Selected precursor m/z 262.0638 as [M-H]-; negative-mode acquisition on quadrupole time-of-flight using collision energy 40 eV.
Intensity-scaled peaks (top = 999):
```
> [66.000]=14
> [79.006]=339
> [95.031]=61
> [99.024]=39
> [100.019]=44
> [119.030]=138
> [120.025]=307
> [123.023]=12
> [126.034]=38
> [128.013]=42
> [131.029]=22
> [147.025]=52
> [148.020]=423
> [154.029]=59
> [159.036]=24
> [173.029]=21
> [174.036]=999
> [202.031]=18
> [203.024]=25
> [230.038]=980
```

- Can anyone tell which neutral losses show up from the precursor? CH4O (methanol) to 230.038
- State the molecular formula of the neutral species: C12H10FN3O3
- Suggested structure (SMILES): COC(=O)c1n[nH]cc1NC(=O)c1cccc(F)c1
